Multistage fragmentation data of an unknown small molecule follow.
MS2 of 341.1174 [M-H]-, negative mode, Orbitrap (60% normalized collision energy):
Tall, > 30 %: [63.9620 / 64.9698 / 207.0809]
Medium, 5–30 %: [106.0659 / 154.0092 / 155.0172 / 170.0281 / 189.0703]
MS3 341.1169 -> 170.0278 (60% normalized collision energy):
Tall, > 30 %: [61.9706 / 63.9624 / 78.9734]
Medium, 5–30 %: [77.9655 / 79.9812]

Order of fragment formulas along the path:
C15H21N2O5S- -(C8H13NO3)-> C7H8NO2S-
1. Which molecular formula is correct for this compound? C15H22N2O5S
2. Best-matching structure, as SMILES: Cc1cc(C(=O)O)ccc1S(=O)(=O)NCCN1CCCOCC1
